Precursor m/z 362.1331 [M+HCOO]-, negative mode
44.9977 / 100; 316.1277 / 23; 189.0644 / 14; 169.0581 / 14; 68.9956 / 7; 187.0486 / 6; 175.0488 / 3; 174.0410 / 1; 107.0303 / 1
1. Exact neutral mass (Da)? 317.1351
2. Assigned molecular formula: C14H18F3N3O2
3. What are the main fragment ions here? 316.1277 C14H17F3N3O2-, 189.0644 C8H8F3N2-, 187.0486 C8H6F3N2-, 169.0581 C8H7F2N2-, 68.9956 CF3-
4. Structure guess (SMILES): O=C(Cn1nc(C(F)(F)F)cc1C1CC1)NCC1CCCO1
5. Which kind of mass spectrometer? Orbitrap ID-X, MSn scans merged into one pseudo-MS2
6. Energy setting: NCE 15/20/40/60 merged
